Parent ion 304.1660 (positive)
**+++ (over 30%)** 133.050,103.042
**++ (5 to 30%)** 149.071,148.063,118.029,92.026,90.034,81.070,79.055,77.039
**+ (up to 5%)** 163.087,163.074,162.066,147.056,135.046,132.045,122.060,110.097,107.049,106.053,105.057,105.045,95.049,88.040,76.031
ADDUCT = [M+H]+
FORMULA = C16H21N3O3
RDBE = 8
GROUPS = alcohol, methoxy, benzene ring
SMILES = o1c(-c2ccc(OC)cc2)nnc1N(C)C1CCCCC1O
NAME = rac-(1R,2R)-2-{[5-(4-methoxyphenyl)-1,3,4-oxadiazol-2-yl](methyl)amino}cyclohexan-1-ol
INSTRUMENT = Bruker timsTOF Pro 2
COLLISION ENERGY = 60 eV
CCS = 173.8
